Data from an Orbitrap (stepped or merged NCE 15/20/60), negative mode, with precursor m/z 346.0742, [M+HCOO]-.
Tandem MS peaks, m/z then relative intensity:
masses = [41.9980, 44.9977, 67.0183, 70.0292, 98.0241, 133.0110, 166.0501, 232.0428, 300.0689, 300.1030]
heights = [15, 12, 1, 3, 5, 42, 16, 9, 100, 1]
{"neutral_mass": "301.0773", "precursor_ion": "C17H16NO5S-", "fragments": "300.0689 C16H14NO3S-; 166.0501 C8H8NO3-; 133.0110 C8H5S-", "neutral_losses": "CH2O2 (formic acid from the adduct) to 300.0689", "diagnostic_ions": "41.9980 = cyanate", "formula": "C16H15NO3S", "rdbe": "10", "groups": "amide; alcohol; benzene ring; furan; thiophene", "smiles": "CC(O)(CNC(=O)c1cc2ccccc2s1)c1ccco1"}
